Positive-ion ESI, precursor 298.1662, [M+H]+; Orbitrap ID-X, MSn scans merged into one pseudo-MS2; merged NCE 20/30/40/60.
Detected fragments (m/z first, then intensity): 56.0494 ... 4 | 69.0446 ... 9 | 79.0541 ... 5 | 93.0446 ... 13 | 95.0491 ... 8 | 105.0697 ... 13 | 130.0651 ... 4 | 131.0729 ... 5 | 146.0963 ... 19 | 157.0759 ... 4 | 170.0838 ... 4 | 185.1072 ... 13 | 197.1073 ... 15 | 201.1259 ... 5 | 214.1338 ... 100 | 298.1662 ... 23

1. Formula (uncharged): C16H19N5O
2. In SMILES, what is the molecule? Cc1ccc(C)c(-n2ncc(NCc3noc(C)n3)c2C)c1
